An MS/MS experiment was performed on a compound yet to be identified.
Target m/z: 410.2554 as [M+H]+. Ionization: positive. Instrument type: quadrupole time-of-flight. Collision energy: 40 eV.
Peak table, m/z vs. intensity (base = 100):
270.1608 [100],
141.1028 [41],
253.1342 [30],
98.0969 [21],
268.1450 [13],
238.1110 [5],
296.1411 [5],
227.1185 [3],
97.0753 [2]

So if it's [M+H]+, the molecule itself is 410.2554 - 1.0073 = 409.2481 Da.
formula_candidates=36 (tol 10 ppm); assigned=C23H31N5O2; error=+0.9 ppm; rdbe=11
Interpreting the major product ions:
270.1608 C16H20N3O+, loss of C7H12N2O
268.1450 C16H18N3O+, loss of C7H14N2O
253.1342 C16H17N2O+, loss of C7H15N3O
141.1028 C7H13N2O+, loss of C16H19N3O
98.0969 C6H12N+, loss of C17H20N4O2
With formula C23H31N5O2, the structure that explains the spectrum is COc1ccccc1-c1ccnc(C2CCN(C(=O)NC3CCCCNC3)CC2)n1.
